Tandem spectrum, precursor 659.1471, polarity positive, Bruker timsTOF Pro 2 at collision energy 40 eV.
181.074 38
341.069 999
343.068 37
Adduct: [2M+Na]+
Formula: C14H14N4O3S
Fragments: 181.074 C10H10N2Na+
Smiles: n1oc(C)nc1CS(=O)(=O)c1nccn1-c1ccccc1C
